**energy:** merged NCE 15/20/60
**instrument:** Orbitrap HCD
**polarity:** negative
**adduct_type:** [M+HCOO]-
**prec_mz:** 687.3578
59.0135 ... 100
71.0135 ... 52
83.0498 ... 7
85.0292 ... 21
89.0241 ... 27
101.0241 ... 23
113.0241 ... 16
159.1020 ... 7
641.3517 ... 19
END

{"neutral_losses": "CH2O2 (formic acid from the adduct) to 641.3517", "formula": "C33H54O12", "np_class": "Terpenoids / Steroids", "smiles": "CC(C)(CCC(O)C(C)(O)C1CCC2(O)C3=CC(=O)C4CC(O)C(O)CC4(C)C3CCC12C)OC1OC(CO)C(O)C(O)C1O", "reported_from": "Rhaponticum carthamoides, Pfaffia iresinoides"}
